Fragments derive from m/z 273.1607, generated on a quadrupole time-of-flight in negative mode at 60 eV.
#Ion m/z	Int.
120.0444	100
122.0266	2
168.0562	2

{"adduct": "[M-H]-", "formula": "C16H22N2O2", "fragments": "120.0444 C7H6NO-", "smiles": "CC(C)Cc1ccccc1C(=O)NCC(=O)NC1CC1"}
